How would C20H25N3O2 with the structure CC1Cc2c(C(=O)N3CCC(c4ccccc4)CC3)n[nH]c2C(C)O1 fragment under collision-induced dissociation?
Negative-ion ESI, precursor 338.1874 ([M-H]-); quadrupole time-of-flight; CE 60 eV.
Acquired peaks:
peak_mz | Abundance | ion
--- | --- | ---
91.0180 | 13 | C6H3O-
106.0422 | 7 | C5H4N3-
107.0605 | 100 | C6H7N2-
134.0470 | 4 | C7H6N2O-
145.0637 | 9 | 
188.0862 | 7 | 
Ion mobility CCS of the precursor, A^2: 272.0
